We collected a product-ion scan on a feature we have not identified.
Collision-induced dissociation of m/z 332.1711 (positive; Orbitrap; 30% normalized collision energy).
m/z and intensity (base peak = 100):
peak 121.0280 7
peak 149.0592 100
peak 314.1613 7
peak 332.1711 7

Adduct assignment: [M+H]+
Neutral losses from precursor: H2O (water) to 314.1613
Suggest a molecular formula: C16H21N5O3
Structural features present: amide, methoxy, aniline nitrogen, benzene ring
Identify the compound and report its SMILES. CCOc1ccc(C(=O)NCc2nc(OC)nc(N(C)C)n2)cc1
